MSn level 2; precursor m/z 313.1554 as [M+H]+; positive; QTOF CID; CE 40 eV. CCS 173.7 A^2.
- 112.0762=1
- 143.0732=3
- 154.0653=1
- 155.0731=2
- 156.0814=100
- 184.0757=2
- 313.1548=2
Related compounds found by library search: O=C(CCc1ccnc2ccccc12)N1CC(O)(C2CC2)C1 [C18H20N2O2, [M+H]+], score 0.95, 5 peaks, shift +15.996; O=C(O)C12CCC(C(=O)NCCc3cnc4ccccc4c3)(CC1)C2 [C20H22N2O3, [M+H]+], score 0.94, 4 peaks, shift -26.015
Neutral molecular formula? C18H20N2O3
Connectivity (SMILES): CC1CN(C(=O)CCc2ccnc3ccccc23)CC1C(=O)O
